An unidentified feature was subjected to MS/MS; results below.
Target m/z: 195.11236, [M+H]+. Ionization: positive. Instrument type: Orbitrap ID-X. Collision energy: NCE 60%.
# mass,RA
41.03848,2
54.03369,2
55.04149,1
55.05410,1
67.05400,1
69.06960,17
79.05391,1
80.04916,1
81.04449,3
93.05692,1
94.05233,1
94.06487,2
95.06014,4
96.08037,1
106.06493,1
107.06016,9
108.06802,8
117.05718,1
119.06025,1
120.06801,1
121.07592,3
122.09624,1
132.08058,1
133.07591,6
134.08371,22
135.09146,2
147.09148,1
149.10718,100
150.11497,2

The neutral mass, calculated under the [M+H]+ assumption, is 195.11236 - 1.0073 = 194.1051 Da.
Note: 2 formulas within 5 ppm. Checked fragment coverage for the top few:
C5H15ClN6 +2.1 ppm, 11%
C10H14N2O2 -2.3 ppm, 100%
Annotation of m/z 149.10718 as C9H13N2+ requires C10H14N2O2; C5H15ClN6 cannot supply it.
Chosen: C10H14N2O2. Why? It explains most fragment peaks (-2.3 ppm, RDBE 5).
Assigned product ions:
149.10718 C9H13N2+, loss of formic acid (or H2O + CO) (CH2O2)
134.08371 C8H10N2+, loss of C2H5O2
133.07591 C8H9N2+, loss of C2H6O2
108.06802 C6H8N2+, loss of C4H7O2
107.06016 C6H7N2+, loss of C4H8O2
95.06014 C5H7N2+, loss of C5H8O2
69.06960 C5H9+, loss of C5H6N2O2
Correct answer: CC1CCCn2c(CC(=O)O)cnc21 with formula C10H14N2O2
